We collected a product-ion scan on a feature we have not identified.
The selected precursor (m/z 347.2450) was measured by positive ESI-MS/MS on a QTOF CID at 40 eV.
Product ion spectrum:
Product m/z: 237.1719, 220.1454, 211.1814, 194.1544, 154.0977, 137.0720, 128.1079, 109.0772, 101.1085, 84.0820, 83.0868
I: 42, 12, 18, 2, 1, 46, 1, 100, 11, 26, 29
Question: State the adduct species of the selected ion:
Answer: [M+H]+
Question: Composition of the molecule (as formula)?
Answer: C19H30N4O2
Question: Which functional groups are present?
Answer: amide, piperidine, pyrazole
Question: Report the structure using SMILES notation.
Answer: Cc1n[nH]c(C)c1CC(=O)N1CCC(NC(=O)C2CCCCC2)CC1
